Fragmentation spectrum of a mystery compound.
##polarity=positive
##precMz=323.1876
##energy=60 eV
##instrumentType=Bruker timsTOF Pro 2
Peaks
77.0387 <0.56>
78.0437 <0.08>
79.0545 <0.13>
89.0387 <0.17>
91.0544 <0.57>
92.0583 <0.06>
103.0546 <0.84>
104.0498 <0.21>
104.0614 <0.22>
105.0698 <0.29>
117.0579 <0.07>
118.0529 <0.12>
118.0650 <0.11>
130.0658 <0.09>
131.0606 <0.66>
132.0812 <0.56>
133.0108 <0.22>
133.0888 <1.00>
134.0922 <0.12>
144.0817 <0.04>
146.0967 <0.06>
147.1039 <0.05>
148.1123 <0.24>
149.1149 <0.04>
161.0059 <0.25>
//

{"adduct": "[M+H]+", "precursor_ion": "C19H23N4O+", "diagnostic_ions": "91.0544 = benzyl/tropylium, 77.0387 = phenyl", "formula": "C19H22N4O", "rdbe": "11", "smiles": "CN(C)CC(NC(=O)Cn1ncc2ccccc21)c1ccccc1", "name": "N-[2-(dimethylamino)-1-phenylethyl]-2-(1H-indazol-1-yl)acetamide"}
